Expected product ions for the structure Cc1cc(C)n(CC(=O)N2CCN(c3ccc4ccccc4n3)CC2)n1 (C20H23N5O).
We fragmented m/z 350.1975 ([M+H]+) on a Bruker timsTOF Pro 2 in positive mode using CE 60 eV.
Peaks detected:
INTENSE [above 30% of base peak] | 109.0765 [C6H9N2+], 171.0921 [C11H11N2+], 128.0500 [C9H6N+]
MODERATE [5-30%] | 82.0659 [C5H8N+], 79.0549
FAINT [below 5%] | 92.0498 [C6H6N+], 157.0761 [C10H9N2+]
